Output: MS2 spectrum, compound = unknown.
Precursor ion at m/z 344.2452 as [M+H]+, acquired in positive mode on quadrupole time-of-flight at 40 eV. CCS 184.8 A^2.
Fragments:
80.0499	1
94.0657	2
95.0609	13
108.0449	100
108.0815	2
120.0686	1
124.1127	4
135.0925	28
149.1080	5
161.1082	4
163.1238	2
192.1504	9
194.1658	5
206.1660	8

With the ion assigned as [M+H]+, the free molecule has mass 344.2452 - 1.0073 = 343.2379.
Exam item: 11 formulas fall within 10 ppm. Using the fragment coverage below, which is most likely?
C16H30FN5O2 -1.3 ppm, 98%
C19H29N5O +2.1 ppm, 100%
C17H34N3O2P -2.7 ppm, 98%
C16H33N5OS -7.7 ppm, 98%
C19H34FNOS +9.9 ppm, 59%
Most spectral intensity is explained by C19H29N5O; it sits at +2.1 ppm with RDBE 8.
Can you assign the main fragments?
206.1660 C12H20N3+, loss of C7H10N2O
192.1504 C11H18N3+, loss of C8H12N2O
135.0925 C8H11N2+, loss of C11H19N3O
108.0449 C6H6NO+, loss of C13H24N4
95.0609 C5H7N2+, loss of C14H23N3O
Suggested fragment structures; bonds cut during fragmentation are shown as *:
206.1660 *CC1CCCN(CC)C1c1cnn(C)c1
192.1504 *C1CCCN(CC)C1c1cnn(C)c1
108.0449 *C(=O)c1cc[nH]c1C
95.0609 *C(*)c1cnn(C)c1
Verdict: CCN1CCCC(CN(C)C(=O)c2cc[nH]c2C)C1c1cnn(C)c1 (formula C19H29N5O).
